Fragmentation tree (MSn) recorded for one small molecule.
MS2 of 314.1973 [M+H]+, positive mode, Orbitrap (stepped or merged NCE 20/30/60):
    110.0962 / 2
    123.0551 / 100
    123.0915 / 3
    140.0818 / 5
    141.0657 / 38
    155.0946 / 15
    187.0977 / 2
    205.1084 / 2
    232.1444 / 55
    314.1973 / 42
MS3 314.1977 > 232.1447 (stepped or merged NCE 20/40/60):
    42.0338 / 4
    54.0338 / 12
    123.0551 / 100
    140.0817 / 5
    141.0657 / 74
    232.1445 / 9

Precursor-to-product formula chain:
C17H24N5O+ -(C4H6N2)-> C13H18N3O+
Q: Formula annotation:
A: C17H23N5O
Q: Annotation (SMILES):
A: n1cc(C)cn1C1CC2CCC(C1)N2C(=O)c1cc(C)n(C)n1
